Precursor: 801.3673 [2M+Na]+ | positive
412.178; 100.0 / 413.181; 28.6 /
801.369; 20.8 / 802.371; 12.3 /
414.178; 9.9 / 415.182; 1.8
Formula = C19H27N5O2S
Instrument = Bruker timsTOF Pro 2
Collision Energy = 20 eV
Ccs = 281.8
